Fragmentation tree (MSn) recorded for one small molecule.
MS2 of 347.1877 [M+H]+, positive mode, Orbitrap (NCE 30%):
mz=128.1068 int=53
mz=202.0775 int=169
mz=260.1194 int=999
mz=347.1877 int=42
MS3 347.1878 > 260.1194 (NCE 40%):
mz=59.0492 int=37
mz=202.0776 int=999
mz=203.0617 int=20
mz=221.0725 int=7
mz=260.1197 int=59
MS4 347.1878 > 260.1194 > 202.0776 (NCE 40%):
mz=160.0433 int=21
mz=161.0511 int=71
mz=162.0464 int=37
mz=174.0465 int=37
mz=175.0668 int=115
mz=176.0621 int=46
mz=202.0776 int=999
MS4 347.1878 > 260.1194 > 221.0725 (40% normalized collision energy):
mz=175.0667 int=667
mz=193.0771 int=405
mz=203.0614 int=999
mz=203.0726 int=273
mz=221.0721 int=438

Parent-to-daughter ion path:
C18H24FN4O2+ -(C4H9NO)-> C14H15FN3O+ -(C3H6O)-> C11H9FN3+
C18H24FN4O2+ -(C4H9NO)-> C14H15FN3O+ -(FH6N)-> C14H9N2O+
Molecular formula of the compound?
C18H23FN4O2
Top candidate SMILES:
Cc1nc2cc(F)cc(C(=O)NC(C)CN3CCOCC3)c2nc1C
